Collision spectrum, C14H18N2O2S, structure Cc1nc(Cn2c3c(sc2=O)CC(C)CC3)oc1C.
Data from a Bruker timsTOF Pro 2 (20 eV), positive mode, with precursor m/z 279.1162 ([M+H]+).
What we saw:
(110.060,100) "C6H8NO+"
(154.069,2) "C8H12NS+"
(170.064,12) "C8H12NOS+"
(182.064,7) "C9H12NOS+"
(279.117,56) "C14H19N2O2S+"
Ion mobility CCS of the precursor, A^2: 164.7
